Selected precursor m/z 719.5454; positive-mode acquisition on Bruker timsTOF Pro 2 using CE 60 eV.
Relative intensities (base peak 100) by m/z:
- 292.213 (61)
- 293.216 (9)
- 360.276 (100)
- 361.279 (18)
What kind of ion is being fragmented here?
[2M+H]+
Determine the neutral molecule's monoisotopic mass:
359.2685
Which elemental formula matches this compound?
C20H33N5O
Precursor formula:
C40H67N10O2+
Structure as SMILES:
CC1CCN(c2nnc(C(=O)N3CCCC3)n2CCC2CC2)CC1(C)C
